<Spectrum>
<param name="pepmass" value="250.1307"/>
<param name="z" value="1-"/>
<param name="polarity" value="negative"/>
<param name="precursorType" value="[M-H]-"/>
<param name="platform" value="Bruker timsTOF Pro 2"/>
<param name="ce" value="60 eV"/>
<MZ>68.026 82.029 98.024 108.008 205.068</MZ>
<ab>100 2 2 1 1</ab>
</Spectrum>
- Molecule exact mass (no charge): 251.1382
- Empirical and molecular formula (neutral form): C11H17N5O2
- Interpreted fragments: 68.026 C2H2N3-
- What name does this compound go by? 1-methyl-5-oxo-N-[3-(1H-1,2,4-triazol-1-yl)propyl]pyrrolidine-3-carboxamide
- 2D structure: CN1CC(C(=O)NCCCn2cncn2)CC1=O
